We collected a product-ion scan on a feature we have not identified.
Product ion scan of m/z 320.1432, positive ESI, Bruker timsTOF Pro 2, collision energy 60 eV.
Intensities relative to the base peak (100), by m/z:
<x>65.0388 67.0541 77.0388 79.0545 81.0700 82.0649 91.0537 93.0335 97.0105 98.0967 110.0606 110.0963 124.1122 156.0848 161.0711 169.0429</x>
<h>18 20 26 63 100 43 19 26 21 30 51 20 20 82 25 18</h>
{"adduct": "[M+H]+", "neutral_mass": "319.1354", "fragments": "156.0848 C8H14NS+, 110.0606 C6H8NO+, 98.0967 C6H12N+, 93.0335 C6H5O+, 82.0649 C5H8N+, 81.0700 C6H9+, 79.0545 C6H7+, 77.0388 C6H5+", "formula": "C16H21N3O2S", "rdbe": "8", "smiles": "O=C1NC2CCCCC2CC1Sc1nc(O)cc(C2CC2)n1"}
